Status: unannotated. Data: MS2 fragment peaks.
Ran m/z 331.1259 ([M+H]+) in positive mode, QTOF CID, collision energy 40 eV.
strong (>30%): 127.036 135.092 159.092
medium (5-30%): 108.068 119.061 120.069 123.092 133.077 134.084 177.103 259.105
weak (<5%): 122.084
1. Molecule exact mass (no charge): 330.1180
2. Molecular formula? C18H16F2N2O2
3. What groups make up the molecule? amide; lactam; benzene ring; aryl fluoride
4. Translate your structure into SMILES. CN1C(=O)CCN(C(=O)Cc2cccc(F)c2F)c2ccccc21
